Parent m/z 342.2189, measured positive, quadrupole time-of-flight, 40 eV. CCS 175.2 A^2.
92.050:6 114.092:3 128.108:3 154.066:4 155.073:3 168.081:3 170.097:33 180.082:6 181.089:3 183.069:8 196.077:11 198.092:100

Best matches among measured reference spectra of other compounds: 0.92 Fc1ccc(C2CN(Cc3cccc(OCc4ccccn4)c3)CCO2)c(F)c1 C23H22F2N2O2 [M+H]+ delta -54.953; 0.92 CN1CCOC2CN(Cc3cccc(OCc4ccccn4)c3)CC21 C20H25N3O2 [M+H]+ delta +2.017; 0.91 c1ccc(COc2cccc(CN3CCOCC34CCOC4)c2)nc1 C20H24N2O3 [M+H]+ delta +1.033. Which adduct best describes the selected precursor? [M+H]+. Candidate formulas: C14H33Cl2N5 (+0.9 ppm), C15H30F3N3S (+1.1 ppm), C20H27N3O2 (+3.8 ppm); 27 CHNOPSFCl formulas within 10 ppm. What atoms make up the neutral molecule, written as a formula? C20H27N3O2. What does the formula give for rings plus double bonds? 9. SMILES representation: CCN1CCOC(CNCc2cccc(OCc3ccccn3)c2)C1.
